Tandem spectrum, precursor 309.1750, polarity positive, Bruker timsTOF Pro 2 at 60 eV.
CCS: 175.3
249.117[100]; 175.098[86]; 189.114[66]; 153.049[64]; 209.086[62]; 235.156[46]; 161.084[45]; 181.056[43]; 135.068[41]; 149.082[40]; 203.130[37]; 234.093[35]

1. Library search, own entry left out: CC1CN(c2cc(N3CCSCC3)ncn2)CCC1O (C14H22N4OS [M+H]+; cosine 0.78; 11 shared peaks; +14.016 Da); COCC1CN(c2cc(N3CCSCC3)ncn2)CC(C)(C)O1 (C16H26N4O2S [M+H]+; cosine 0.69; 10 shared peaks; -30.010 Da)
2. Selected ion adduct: [M+H]+
3. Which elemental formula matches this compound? C15H24N4OS
4. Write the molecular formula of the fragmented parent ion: C15H25N4OS+
5. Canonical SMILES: COC1CN(c2cc(N3CCSCC3)ncn2)CCC1C
6. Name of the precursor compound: 4-[6-(3-methoxy-4-methylpiperidin-1-yl)pyrimidin-4-yl]thiomorpholine
